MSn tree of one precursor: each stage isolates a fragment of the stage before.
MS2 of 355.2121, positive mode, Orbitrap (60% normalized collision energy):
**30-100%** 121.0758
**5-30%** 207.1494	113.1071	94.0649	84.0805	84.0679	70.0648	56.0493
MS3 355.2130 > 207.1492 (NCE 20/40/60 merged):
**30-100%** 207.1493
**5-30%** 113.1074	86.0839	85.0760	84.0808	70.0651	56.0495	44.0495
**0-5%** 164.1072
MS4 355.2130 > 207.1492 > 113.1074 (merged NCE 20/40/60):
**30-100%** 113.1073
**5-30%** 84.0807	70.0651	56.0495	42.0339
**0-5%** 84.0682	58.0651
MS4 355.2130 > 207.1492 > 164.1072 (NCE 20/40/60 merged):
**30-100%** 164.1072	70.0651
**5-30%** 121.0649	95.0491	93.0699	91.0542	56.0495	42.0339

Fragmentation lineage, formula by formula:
C20H27N4O2+ -(C8H8N2O)-> C12H19N2O+ -(C6H6O)-> C6H13N2+
C20H27N4O2+ -(C8H8N2O)-> C12H19N2O+ -(C2H5N)-> C10H14NO+
Ion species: [M+H]+
Formula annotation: C20H26N4O2
Deduced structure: O=C(C1CCc2[nH]ncc2C1)N1CCN(CCOc2ccccc2)CC1
